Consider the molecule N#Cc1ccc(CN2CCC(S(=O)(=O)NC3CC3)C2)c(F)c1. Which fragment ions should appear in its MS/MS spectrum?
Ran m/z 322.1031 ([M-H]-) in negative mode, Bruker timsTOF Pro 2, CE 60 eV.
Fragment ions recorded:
63.9628 (100%) / 74.0032 (6%) / 100.0201 (14%) / 120.0121 (4%)
